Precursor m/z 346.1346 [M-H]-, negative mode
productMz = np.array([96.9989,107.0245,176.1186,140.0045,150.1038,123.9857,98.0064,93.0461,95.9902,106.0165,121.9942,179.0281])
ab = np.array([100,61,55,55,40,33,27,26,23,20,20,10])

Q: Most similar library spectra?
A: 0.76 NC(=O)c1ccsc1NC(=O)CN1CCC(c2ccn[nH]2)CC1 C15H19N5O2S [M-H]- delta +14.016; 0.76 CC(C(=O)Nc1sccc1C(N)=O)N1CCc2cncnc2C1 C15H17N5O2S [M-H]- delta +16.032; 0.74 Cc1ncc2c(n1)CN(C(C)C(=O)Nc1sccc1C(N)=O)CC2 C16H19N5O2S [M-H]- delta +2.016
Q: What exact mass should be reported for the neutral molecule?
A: 347.1416
Q: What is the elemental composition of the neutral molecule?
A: C16H21N5O2S
Q: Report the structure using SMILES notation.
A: CC(C(=O)Nc1sccc1C(N)=O)N1CCC(c2cn[nH]c2)CC1
Q: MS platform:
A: Bruker timsTOF Pro 2
Q: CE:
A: 60 eV
Q: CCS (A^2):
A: 180.1
